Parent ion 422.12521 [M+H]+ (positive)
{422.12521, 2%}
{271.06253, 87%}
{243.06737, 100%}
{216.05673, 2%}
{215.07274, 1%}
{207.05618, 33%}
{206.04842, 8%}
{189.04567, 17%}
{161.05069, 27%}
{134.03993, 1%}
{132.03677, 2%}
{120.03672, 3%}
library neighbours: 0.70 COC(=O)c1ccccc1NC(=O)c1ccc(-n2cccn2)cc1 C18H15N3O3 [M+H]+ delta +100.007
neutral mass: 421.1186
formula: C21H16FN5O4
groups: amide, benzene ring, pyrazole, aryl fluoride
smiles: O=C(Cn1ncn2nc(-c3ccc(F)cc3)cc2c1=O)Nc1ccc2c(c1)OCCO2
instrument: Orbitrap ID-X
collision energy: merged NCE 15/20/60
